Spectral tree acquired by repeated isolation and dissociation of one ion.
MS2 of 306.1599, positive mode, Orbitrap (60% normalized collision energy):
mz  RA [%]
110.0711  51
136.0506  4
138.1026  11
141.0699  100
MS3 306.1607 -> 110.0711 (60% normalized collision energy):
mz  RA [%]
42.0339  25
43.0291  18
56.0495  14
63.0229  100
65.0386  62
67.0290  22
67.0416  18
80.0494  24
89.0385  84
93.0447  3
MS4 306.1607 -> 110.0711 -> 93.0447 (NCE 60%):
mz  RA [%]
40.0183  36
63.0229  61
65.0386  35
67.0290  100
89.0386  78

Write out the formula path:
C19H20N3O+ -(C14H12O)-> C5H8N3+ -(H3N)-> C5H5N2+
ADDUCT: [M+H]+
FORMULA: C19H19N3O
SMILES: O=C(Cc1ccc2ccccc2c1)Nc1cc(C2CCC2)[nH]n1
NAME: CDK5 inhibitor 20-223
